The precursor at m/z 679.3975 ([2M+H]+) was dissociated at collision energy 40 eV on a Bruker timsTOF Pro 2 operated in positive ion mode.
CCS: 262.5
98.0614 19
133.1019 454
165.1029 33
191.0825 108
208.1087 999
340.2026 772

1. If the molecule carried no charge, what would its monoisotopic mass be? 339.1947
2. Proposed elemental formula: C20H25N3O2
3. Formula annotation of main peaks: 340.2026 C20H26N3O2+, 208.1087 C10H14N3O2+, 133.1019 C10H13+
4. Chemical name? N-[1-(2,3-dimethylphenyl)ethyl]-5-(pyrrolidine-1-carbonyl)-1H-pyrrole-3-carboxamide
5. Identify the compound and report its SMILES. Cc1cccc(C(C)NC(=O)c2c[nH]c(C(=O)N3CCCC3)c2)c1C
